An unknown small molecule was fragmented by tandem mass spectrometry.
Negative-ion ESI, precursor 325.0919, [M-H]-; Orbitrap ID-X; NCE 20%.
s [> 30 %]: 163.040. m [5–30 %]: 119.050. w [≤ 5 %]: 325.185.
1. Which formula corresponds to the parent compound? C15H18O8
2. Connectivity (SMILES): O=C(C=Cc1ccccc1O)OC1OC(CO)C(O)C(O)C1O
